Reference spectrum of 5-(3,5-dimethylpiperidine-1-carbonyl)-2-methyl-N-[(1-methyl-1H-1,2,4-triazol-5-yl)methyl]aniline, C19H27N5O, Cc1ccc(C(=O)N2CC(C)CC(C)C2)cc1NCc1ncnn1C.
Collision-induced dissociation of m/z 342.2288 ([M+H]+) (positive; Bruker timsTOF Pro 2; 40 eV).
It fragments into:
229.1093, 100; 146.0606, 39; 259.1809, 34; 173.0957, 27; 201.1140, 26; 202.0981, 20; 84.0560, 15; 118.0660, 15; 158.0841, 10; 97.0638, 9; 148.0762, 8; 96.0563, 8; 187.0878, 8; 158.0608, 6; 175.0873, 5
